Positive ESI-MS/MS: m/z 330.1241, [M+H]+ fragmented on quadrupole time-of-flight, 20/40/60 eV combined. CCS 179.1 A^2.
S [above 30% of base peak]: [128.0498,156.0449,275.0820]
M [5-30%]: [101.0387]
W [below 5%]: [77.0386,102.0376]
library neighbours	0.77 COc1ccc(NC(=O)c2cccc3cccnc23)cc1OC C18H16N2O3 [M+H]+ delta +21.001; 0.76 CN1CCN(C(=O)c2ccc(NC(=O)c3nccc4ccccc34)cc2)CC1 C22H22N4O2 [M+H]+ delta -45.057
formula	C20H15N3O2
smiles	C#CCNC(=O)c1ccccc1NC(=O)c1cccc2cccnc12
